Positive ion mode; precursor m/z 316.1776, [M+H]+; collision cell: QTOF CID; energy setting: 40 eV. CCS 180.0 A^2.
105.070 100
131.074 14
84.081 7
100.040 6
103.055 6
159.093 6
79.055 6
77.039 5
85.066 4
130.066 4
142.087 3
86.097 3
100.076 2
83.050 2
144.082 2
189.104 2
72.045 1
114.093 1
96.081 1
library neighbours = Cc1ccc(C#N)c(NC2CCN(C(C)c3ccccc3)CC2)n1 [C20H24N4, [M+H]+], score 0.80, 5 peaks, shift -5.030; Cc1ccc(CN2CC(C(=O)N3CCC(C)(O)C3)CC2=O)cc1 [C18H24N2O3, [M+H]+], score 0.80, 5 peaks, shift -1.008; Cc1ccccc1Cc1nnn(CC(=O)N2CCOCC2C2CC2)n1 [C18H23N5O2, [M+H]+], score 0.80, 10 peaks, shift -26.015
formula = C16H21N5O2
precursor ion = C16H22N5O2+
smiles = Cc1ccccc1Cc1nnn(CC(=O)NCC2CCCO2)n1
name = 2-{5-[(2-methylphenyl)methyl]-2H-1,2,3,4-tetrazol-2-yl}-N-[(oxolan-2-yl)methyl]acetamide
